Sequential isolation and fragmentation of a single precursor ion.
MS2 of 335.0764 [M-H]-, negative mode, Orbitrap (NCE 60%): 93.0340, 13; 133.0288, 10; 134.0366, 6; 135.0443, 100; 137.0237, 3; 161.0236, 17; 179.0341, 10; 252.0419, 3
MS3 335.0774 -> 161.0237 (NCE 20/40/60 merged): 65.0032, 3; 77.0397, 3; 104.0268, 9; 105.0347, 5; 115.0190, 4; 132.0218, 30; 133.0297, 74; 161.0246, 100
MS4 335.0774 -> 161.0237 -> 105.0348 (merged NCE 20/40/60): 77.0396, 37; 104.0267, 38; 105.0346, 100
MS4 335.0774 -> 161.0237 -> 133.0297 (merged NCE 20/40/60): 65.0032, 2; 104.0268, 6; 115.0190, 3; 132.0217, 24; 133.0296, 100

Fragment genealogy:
C16H15O8- -(C7H10O5)-> C9H5O3- -(C2O2)-> C7H5O-
C16H15O8- -(C7H10O5)-> C9H5O3- -(CO)-> C8H5O2-
Formula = C16H16O8
Np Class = Shikimates and Phenylpropanoids / Phenylpropanoids (C6-C3) / Cinnamic acids and derivatives
Name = 5-O-Caffeoylshikimic acid
Smiles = O=C(C=Cc1ccc(O)c(O)c1)OC1CC(C(=O)O)=CC(O)C1O
Reported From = Sarcandra glabra, Pteridium aquilinum, Equisetum bogotense, among others
